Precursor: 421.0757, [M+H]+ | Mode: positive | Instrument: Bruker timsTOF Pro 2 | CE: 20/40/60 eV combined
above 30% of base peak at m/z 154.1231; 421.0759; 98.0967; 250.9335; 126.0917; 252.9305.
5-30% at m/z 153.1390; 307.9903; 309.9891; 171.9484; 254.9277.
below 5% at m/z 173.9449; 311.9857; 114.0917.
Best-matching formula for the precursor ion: C17H23Cl2N2O4S+
Chemical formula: C17H22Cl2N2O4S
Candidate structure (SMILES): C1CCCN(CCCNC(=O)c2cc(S(C)(=O)=O)c(Cl)cc2Cl)C(=O)C1
